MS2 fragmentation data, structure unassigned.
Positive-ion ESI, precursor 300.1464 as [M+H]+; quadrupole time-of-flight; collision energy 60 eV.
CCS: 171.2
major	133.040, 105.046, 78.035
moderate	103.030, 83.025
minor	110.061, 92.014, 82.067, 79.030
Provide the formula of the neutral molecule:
C15H17N5O2
Which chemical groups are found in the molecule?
amide; nitrile; piperidine
Structure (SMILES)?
Cc1noc(C2CCCN(C(=O)c3cc(C#N)cn3C)C2)n1
